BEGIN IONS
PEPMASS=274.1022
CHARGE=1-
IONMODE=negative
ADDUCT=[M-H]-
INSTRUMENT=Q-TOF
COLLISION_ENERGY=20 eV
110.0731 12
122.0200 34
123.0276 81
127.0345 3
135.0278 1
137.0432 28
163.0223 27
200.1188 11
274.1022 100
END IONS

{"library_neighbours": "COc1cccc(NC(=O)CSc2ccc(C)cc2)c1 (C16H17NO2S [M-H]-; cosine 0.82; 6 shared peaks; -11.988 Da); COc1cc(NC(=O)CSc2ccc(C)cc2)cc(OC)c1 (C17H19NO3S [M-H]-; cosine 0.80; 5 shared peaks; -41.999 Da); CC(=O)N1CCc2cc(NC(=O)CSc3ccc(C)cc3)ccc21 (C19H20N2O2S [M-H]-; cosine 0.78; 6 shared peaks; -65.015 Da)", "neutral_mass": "275.1092", "formula": "C14H17N3OS", "fragments": "163.0223 C9H7OS-, 137.0432 C8H9S-, 123.0276 C7H7S-, 122.0200 C7H6S-, 110.0731 C5H8N3-", "groups": "amide; thioether; benzene ring; pyrazole", "smiles": "Cc1cc(NC(=O)CSc2ccccc2C)n(C)n1"}
